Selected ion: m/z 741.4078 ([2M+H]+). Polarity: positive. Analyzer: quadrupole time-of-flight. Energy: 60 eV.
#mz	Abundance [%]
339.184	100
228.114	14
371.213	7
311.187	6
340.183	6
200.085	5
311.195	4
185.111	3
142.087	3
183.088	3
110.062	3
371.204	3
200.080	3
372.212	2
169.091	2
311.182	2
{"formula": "C20H26N4O3", "fragments": "311.187 C18H23N4O+; 228.114 C13H14N3O+; 142.087 C7H12NO2+", "rdbe": "10", "groups": "amide; methoxy; carbamate; pyridine; piperidine", "smiles": "O=C(OC)N1CCCC(C(=O)N2CCC(c3c[nH]c4ncccc34)CC2)C1"}
